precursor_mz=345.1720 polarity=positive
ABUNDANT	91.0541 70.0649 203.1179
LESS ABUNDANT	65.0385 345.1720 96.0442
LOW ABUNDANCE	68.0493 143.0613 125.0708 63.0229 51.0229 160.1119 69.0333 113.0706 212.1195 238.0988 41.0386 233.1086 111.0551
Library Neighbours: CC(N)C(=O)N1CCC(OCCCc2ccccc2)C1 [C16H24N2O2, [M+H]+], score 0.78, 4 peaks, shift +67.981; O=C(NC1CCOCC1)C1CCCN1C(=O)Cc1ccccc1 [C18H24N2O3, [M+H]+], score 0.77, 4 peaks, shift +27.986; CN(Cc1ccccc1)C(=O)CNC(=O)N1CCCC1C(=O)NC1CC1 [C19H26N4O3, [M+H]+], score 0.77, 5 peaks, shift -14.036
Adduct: [M+H]+
Candidate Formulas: C18H21FN4O2 (-0.4 ppm), C20H25ClN2O (-2.4 ppm), C15H27F3O3S (+4.1 ppm); 28 CHNOPSFCl formulas within 5 ppm
Formula: C18H21FN4O2
Name: N-benzyl-3-[(6-ethyl-5-fluoropyrimidin-4-yl)oxy]pyrrolidine-1-carboxamide
Smiles: CCc1ncnc(OC2CCN(C(=O)NCc3ccccc3)C2)c1F
Instrument: Orbitrap ID-X, MSn scans merged into one pseudo-MS2
Collision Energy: NCE 15/20/40/60 merged
